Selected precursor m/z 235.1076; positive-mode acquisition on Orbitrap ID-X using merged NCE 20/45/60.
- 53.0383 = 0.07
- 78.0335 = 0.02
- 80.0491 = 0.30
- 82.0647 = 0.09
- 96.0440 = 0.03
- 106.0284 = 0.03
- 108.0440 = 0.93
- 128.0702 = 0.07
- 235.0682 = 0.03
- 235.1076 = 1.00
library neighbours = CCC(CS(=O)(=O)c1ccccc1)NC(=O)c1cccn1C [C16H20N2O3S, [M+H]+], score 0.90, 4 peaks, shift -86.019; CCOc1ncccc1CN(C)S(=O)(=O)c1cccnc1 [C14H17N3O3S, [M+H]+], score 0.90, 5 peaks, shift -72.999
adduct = [M+H]+
candidate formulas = C12H14N2O3 (-0.5 ppm), C7H15ClN6O (+3.1 ppm), C6H15N6O2P (+3.9 ppm); 4 CHNOPSFCl formulas within 5 ppm
formula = C12H14N2O3
smiles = O=C(O)C1CCN(C(=O)c2cccnc2)CC1
